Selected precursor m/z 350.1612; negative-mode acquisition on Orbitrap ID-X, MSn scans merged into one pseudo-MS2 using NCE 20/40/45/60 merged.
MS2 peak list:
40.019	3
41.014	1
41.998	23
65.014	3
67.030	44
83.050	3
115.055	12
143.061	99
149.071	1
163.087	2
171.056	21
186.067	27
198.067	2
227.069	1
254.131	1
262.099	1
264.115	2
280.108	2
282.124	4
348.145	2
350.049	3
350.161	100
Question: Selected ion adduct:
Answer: [M-H]-
Question: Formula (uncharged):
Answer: C19H21N5O2
Question: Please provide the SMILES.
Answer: O=C(NC1CC(Cn2cccn2)CC1O)c1cccc(-c2ccn[nH]2)c1
